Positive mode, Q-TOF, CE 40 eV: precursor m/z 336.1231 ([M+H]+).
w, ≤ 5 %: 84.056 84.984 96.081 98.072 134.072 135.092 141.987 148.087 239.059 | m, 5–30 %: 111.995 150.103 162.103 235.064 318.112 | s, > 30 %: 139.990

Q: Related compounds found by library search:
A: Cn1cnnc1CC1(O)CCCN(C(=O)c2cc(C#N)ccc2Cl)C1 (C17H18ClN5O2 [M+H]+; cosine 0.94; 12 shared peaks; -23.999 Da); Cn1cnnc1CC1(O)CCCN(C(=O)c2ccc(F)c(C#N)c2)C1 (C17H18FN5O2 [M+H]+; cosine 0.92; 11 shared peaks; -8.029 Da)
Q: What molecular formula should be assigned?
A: C15H18ClN5O2
Q: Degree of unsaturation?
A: 9
Q: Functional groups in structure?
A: amide; alcohol; pyridine; piperidine; aryl chloride
Q: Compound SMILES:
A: Cn1cnnc1CC1(O)CCCN(C(=O)c2ccncc2Cl)C1
